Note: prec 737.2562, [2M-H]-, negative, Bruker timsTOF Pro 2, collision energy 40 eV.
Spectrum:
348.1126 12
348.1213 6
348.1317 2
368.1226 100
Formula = C17H18F3N3O3
Rdbe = 9
